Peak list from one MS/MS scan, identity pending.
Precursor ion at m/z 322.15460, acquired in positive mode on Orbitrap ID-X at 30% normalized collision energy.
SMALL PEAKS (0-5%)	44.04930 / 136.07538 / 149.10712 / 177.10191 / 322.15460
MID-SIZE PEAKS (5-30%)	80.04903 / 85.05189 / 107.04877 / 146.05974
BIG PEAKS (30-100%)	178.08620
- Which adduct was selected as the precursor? [M+H]+
- Best-fit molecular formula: C19H19N3O2
- Moieties: amide; benzene ring; pyrazole
- Which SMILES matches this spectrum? O=C(COc1ccccc1)NCCn1cc(-c2ccccc2)cn1
